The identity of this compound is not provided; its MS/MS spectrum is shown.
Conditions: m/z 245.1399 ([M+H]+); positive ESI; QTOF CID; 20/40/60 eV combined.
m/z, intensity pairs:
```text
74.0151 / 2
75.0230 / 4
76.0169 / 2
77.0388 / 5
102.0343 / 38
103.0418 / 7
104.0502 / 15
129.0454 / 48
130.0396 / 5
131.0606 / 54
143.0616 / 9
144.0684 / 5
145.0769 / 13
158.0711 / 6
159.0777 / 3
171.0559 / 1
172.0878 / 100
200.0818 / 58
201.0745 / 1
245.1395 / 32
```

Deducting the [M+H]+ adduct from the precursor gives 245.1399 - 1.0073 = 244.1326 Da.
Exam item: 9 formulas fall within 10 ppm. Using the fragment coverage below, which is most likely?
C13H16N4O +0.9 ppm, 98%
C11H21N2O2P -5.9 ppm, 30%
C8H16F4N4 +6.2 ppm, 45%
Discriminating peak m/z 143.0616: C13H16N4O explains as C9H7N2+; C8H16F4N4 has no candidate.
Note: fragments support C13H16N4O best. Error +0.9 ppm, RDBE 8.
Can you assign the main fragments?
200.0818 C11H10N3O+, loss of dimethylamine or ethylamine (C2H7N)
172.0878 C10H10N3+, loss of C3H7NO
143.0616 C9H7N2+, loss of C4H10N2O
131.0606 C8H7N2+, loss of C5H10N2O
129.0454 C8H5N2+, loss of C5H12N2O
The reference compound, CCNC(=O)CN(C)c1cnc2ccccc2n1, has the formula C13H16N4O.
